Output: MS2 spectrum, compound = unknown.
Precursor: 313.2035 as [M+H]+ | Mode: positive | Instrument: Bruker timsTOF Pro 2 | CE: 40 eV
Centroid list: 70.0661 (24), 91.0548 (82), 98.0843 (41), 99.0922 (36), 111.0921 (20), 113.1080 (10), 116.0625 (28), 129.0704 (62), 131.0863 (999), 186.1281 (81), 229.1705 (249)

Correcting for [M+H]+, the parent compound comes out at 313.2035 - 1.0073 = 312.1962 Da.
With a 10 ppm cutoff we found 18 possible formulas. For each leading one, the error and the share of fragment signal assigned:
C15H25FN4O2 +0.2 ppm, 75%
C8H25FN10S -2.0 ppm, 78%
C18H24N4O +3.9 ppm, 99%
C8H22F2N10O +5.2 ppm, 94%
C11H21FN10 +8.8 ppm, 99%
Fragment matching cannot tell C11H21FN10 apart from C18H24N4O; the correct formula is C18H24N4O (+3.9 ppm, RDBE 9).
Which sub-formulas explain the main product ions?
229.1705 C15H21N2+, loss of C3H4N2O
186.1281 C13H16N+, loss of C5H9N3O
131.0863 C10H11+, loss of C8H14N4O
129.0704 C10H9+, loss of C8H16N4O
99.0922 C5H11N2+, loss of C13H14N2O
98.0843 C5H10N2+, loss of C13H15N2O
91.0548 C7H7+, loss of C11H18N4O; benzyl/tropylium
These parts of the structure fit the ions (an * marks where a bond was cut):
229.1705 *C1CN(CC2CCc3ccccc32)CCN1C
186.1281 *CCN(C*)CC1CCc2ccccc21
131.0863 *CC1CCc2ccccc21
129.0704 *CC1CCc2ccccc21
With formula C18H24N4O, the structure that explains the spectrum is Cc1noc(C2CN(CC3CCc4ccccc43)CCN2C)n1.
Can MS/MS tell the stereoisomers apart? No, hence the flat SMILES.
